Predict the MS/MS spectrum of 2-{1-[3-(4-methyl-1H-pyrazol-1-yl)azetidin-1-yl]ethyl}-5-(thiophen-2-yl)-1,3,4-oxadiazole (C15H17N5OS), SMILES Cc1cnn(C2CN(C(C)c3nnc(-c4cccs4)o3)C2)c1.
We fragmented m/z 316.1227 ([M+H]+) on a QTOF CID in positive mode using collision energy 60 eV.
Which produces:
strong (>30%): 82.065 121.077 110.990
medium (5-30%): 94.065 95.060 80.049 67.042
weak (<5%): 164.117 83.060
